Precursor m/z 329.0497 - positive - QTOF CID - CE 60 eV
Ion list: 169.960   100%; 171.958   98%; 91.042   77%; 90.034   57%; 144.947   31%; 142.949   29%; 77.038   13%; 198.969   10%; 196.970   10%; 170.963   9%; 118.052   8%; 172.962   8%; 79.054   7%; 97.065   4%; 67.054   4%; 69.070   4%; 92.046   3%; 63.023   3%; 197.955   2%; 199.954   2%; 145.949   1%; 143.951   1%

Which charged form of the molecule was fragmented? [M+H]+. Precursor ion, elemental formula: C13H18BrN2O3+. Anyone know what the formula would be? C13H17BrN2O3. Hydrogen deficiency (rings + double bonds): 6. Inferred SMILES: Cc1ccc(Br)c(C(=O)NC2(CCO)CCOC2)n1.
